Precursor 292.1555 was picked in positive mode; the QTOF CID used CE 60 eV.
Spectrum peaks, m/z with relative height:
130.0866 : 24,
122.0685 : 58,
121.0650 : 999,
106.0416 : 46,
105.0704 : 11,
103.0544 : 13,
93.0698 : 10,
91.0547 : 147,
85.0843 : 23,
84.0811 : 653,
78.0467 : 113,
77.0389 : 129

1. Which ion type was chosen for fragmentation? [M+H]+
2. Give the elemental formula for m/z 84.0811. C5H10N+
3. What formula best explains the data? C16H21NO4
4. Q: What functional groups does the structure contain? carboxylic acid; amide; methoxy; benzene ring; piperidine
5. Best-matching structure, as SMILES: COc1ccc(CCC(=O)N2CCCCC2C(=O)O)cc1
